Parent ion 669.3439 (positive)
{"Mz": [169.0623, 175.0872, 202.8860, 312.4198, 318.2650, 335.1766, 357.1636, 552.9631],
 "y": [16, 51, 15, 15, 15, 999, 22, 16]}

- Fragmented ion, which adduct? [2M+H]+
- What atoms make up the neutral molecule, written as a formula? C21H22N2O2
- Which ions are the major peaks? 335.1766 C21H23N2O2+, 175.0872 C10H11N2O+
- What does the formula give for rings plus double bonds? 12
- What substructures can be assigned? amide, benzene ring, pyridine
- In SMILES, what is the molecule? CCc1ccc(CCC(=O)NCc2cc(=O)[nH]c3ccccc23)cc1
- Instrument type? Bruker timsTOF Pro 2
- Energy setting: 40 eV
- CCS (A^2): 248.8
